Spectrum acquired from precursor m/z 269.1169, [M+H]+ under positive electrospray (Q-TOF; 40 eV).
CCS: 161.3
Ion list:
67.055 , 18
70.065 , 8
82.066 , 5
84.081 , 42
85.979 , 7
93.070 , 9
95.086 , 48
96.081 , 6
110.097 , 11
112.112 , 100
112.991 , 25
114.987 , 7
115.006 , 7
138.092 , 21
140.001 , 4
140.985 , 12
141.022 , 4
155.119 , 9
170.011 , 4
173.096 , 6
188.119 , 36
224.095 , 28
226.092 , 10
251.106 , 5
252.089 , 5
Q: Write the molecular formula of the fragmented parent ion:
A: C12H18ClN4O+
Q: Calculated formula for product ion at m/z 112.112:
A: C7H14N+
Q: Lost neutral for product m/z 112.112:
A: C5H4ClN3O
Q: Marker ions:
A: 84.081 = tetrahydropyridinium (piperidine type)
Q: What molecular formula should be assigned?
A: C12H17ClN4O
Q: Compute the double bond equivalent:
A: 6
Q: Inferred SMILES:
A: C1CCC(C(C)N)N(C(=O)c2ncncc2Cl)C1
